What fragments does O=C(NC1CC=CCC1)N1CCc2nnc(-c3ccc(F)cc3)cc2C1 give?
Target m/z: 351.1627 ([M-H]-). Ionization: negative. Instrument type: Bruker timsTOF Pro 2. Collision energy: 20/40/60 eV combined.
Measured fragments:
strong (>30%): 351.1623 228.0936
medium (5-30%): 226.0815 201.0815 199.0664 199.0615
CCS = 193.8
